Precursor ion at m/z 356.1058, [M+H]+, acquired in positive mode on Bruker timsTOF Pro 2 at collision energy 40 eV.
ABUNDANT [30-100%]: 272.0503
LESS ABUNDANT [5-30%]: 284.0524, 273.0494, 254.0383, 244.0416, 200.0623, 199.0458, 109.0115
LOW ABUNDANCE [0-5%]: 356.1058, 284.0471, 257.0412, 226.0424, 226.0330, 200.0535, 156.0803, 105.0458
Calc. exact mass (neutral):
355.0991
Label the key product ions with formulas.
272.0503 C13H10N3O2S+, 254.0383 C13H8N3OS+, 226.0424 C12H8N3S+
m/z 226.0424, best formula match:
C12H8N3S+
Neutral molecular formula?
C18H17N3O3S
Structure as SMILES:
O=C(O)c1ccc2nc(C=Cc3ccnn3C3CCOCC3)sc2c1
